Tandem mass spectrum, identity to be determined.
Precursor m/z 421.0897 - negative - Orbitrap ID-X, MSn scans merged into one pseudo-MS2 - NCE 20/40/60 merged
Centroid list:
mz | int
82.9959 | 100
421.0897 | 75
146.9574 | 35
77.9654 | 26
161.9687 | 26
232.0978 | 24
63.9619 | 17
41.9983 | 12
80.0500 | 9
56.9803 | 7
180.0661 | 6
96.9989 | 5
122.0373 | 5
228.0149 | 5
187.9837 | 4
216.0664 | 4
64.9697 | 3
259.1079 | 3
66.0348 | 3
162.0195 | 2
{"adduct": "[M-H]-", "formula": "C19H22N2O5S2", "groups": "amide, methoxy, sulfonamide, benzene ring, piperidine, pyrrolidine, thiophene", "smiles": "COc1cc(OC)cc(C(=O)N2CC3CC2CC3NS(=O)(=O)c2cccs2)c1"}
